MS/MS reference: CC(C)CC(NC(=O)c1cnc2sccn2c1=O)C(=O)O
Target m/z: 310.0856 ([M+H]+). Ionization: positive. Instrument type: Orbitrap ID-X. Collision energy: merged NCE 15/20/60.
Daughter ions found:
ProductMz	INTENSITY %
86.096	4
111.001	35
129.012	100
178.991	47
197.001	55
264.080	87
292.075	6
310.086	13
